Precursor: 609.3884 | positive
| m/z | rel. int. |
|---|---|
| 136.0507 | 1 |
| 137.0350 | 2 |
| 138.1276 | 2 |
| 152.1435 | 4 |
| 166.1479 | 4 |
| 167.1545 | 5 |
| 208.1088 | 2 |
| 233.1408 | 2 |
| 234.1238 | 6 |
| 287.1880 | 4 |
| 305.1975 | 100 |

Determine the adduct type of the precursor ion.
[2M+H]+
Proposed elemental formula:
C16H24N4O2
What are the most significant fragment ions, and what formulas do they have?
305.1975 C16H25N4O2+; 287.1880 C16H23N4O+; 234.1238 C12H16N3O2+; 167.1545 C10H19N2+; 166.1479 C10H18N2+; 152.1435 C10H18N+
Resolved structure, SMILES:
c1nc(C(=O)N2CC3CCCCN3CC2CC)ncc1OC
Instrument:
Bruker timsTOF Pro 2
Collision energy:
stepped 20/40/60 eV
Collision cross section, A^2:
252.9
